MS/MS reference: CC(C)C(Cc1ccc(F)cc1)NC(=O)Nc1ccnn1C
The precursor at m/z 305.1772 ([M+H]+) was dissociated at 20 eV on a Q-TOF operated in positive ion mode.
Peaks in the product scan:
mz,intensity,formula
305.178,37,C16H22FN4O+
182.135,5,C11H17FN+
124.051,23,C5H6N3O+
109.046,3,C7H6F+
98.072,100,C4H8N3+
